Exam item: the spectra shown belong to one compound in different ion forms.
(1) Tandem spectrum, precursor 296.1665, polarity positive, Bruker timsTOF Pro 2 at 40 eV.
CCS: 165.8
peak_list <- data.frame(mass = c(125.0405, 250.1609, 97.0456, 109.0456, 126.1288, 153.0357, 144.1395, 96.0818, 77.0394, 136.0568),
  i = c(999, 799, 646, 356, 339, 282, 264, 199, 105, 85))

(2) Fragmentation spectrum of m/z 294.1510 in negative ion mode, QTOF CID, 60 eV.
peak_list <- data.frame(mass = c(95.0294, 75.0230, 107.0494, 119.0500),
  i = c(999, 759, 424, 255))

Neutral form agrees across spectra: 295.1592 from 296.1665 as [M+H]+; 295.1583 from 294.1510 as [M-H]-.
Elemental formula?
C16H22FNO3
Q: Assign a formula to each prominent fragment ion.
from the [M-H]- precursor, 119.0500 C8H7O-, 107.0494 C7H7O-, 95.0294 C6H4F-, 75.0230 C6H3-
What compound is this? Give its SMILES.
CCCC1(CO)CCN(C(C(=O)O)c2ccccc2F)C1
